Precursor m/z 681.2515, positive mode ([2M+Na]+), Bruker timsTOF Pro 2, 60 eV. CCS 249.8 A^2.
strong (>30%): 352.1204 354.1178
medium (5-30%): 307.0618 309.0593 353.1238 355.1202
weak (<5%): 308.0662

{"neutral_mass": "329.1306", "formula": "C15H21ClFN3O2", "fragments": "307.0618 C13H14ClFN2NaO2+", "groups": "amide, urea, benzene ring, aryl fluoride, aryl chloride", "name": "2-(4-chloro-2-fluorophenyl)-N-{2-[(dimethylcarbamoyl)amino]ethyl}-2-methylpropanamide", "smiles": "CN(C)C(=O)NCCNC(=O)C(C)(C)c1ccc(Cl)cc1F"}
